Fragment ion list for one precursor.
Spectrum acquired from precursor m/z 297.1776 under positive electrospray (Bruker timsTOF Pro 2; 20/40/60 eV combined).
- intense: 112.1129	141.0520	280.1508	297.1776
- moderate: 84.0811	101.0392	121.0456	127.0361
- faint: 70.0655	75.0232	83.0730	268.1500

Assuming [M+H]+, what neutral mass results? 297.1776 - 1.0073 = 296.1703 Da.
Exam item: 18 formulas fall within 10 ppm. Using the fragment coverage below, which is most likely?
C11H28N4OS2 -0.4 ppm, 84%
C16H22F2N2O +1.0 ppm, 100%
C11H20N8O2 -2.0 ppm, 93%
C10H24N4O6 +2.5 ppm, 84%
C13H29ClN2OS +4.8 ppm, 84%
Best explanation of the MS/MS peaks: C16H22F2N2O (+1.0 ppm, RDBE 6).
Assigned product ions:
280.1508 C16H20F2NO+, loss of ammonia (H3N)
141.0520 C8H7F2+, loss of C8H16N2O
127.0361 C7H5F2+, loss of C9H18N2O
112.1129 C7H14N+, loss of C9H9F2NO
84.0811 C5H10N+, loss of C11H13F2NO; tetrahydropyridinium (piperidine type)
70.0655 C4H8N+, loss of C12H15F2NO
The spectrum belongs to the C16H22F2N2O compound CC(N)C1CCCN(C(=O)CCc2cc(F)ccc2F)C1.
